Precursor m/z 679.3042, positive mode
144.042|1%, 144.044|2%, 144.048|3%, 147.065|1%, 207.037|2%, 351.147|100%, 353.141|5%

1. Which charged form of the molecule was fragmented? [2M+Na]+
2. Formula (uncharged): C14H24N4O3S
3. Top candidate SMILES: CN(C(=O)CCn1cc(S(N)(=O)=O)cn1)C1CCCCCC1
4. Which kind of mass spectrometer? Bruker timsTOF Pro 2
5. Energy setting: 60 eV
6. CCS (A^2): 248.5
